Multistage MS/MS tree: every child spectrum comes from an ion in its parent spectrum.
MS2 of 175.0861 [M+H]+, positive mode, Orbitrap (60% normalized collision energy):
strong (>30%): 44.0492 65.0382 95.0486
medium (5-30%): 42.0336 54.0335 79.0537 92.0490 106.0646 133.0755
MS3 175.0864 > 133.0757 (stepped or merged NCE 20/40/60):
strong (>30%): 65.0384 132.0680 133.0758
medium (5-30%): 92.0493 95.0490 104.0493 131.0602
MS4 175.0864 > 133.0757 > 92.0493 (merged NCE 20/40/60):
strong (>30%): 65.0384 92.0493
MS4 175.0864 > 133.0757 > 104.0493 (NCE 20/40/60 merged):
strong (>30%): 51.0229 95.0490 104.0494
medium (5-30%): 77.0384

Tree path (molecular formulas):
C10H11N2O+ -(C2H2O)-> C8H9N2+ -(C2H3N)-> C6H6N+
C10H11N2O+ -(C2H2O)-> C8H9N2+ -(CH3N)-> C7H6N+
So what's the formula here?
C10H10N2O
NP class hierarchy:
Alkaloids > Anthranilic acid alkaloids > Quinazoline alkaloids
Tentative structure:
CC1=NN(c2ccccc2)C(=O)C1
Compound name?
edaravone
Known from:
Homo sapiens
